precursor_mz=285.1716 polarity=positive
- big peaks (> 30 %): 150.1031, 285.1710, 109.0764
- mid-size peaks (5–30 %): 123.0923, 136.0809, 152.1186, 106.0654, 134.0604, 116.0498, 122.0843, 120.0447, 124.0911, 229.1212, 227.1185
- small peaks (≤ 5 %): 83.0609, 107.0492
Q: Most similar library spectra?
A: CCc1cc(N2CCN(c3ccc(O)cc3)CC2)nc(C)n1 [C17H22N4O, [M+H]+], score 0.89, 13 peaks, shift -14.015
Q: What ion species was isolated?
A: [M+H]+
Q: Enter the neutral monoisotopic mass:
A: 284.1637
Q: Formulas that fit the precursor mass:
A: C16H20N4O (+2.2 ppm), C13H26F2O2S (+7.6 ppm), C12H26ClFN2O2 (-8.3 ppm), C13H24N4OS (-9.7 ppm); 17 CHNOPSFCl formulas within 10 ppm
Q: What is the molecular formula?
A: C16H20N4O
Q: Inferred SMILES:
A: Cc1cc(N2CCN(c3ccc(O)cc3)CC2)nc(C)n1
Q: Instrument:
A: Bruker timsTOF Pro 2
Q: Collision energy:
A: 40 eV
Q: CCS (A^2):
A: 174.0
